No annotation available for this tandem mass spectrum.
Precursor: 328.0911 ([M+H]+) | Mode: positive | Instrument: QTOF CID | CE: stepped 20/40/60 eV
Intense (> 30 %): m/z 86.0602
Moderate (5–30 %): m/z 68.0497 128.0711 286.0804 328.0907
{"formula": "C14H12F3N3O3", "smiles": "CC(=O)N1CC(O)CC1c1nc(-c2cc(F)c(F)c(F)c2)no1"}
